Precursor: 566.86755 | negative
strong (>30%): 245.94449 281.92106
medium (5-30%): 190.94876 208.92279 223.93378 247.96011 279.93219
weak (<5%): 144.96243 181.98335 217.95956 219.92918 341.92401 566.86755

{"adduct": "[M-H]-", "neutral_mass": "567.8747", "formula": "C16H16Cl4N2O4S4", "fragments": "281.92106 C8H6Cl2NO2S2-; 279.93219 C8H7ClNO2S3-; 247.96011 C8H7ClNO2S2-; 245.94449 C8H5ClNO2S2-", "class": "Benzenoids > Benzene and substituted derivatives > Benzenesulfonamides", "groups": "sulfonamide, benzene ring, aryl chloride", "smiles": "O=S(=O)(NCCSSCCNS(=O)(=O)c1cc(Cl)ccc1Cl)c1cc(Cl)ccc1Cl", "name": "KC7f2", "instrument": "Orbitrap ID-X", "collision_energy": "NCE 20"}
